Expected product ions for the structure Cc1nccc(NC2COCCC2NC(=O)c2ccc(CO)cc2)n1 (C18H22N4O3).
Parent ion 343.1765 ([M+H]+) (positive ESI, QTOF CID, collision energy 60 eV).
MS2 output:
89.039 100 C7H5+
135.046 81 C8H7O2+
110.072 50 C5H8N3+
107.050 41 C7H7O+
136.088 29 C7H10N3+
122.072 26 C6H8N3+
95.061 19 C5H7N2+
77.039 17 C6H5+
Collision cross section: 189.6
